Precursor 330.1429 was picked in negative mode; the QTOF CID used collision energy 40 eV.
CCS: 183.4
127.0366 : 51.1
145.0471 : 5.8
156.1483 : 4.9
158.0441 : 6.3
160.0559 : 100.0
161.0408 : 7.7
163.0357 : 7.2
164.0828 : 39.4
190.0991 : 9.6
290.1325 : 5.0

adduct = [M-H]-
neutral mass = 331.1496
formula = C18H19F2N3O
smiles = Cn1cc(C(=O)NC2CCCc3c(F)cc(F)cc32)c(C2CC2)n1
name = 3-cyclopropyl-N-[(1R)-5,7-difluoro-1,2,3,4-tetrahydronaphthalen-1-yl]-1-methyl-1H-pyrazole-4-carboxamide
